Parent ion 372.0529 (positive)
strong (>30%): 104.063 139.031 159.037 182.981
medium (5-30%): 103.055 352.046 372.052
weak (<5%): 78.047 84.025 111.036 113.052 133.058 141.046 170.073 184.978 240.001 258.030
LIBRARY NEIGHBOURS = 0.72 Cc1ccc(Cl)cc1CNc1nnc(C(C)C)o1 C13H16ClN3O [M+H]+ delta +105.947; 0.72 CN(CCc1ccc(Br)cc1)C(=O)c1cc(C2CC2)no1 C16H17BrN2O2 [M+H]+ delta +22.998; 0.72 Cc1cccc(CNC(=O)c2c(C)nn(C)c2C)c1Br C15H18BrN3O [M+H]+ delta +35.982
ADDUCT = [M+H]+
FORMULA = C15H16BrF2N3O
PRECURSOR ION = C15H17BrF2N3O+
FRAGMENTS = 352.046 C15H16BrFN3O+; 240.001 C10H11BrNO+; 170.073 C7H9FN3O+; 159.037 C6H5F2N2O+; 141.046 C6H6FN2O+; 139.031 C6H4FN2O+
SMILES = c1(CCN(C)C(=O)c2ccnn2CC(F)F)cccc(Br)c1
INSTRUMENT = Bruker timsTOF Pro 2
COLLISION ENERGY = 40 eV
CCS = 166.1
